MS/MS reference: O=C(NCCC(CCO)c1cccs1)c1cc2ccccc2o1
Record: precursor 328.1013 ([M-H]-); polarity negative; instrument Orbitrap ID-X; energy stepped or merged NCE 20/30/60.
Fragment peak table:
INTENSE (> 30 %)	41.9981; 117.0344; 210.0584; 328.1000
MODERATE (5–30 %)	202.0865
